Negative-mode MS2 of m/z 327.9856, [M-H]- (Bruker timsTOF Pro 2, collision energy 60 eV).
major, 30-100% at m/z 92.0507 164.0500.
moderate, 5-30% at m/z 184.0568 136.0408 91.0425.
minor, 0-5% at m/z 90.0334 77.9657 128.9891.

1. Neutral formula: C13H9ClFNO4S
2. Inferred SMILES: S(=O)(=O)(Nc1cccc(C(=O)O)c1)c1cc(F)ccc1Cl
3. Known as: 3-(2-chloro-5-fluorobenzenesulfonamido)benzoic acid
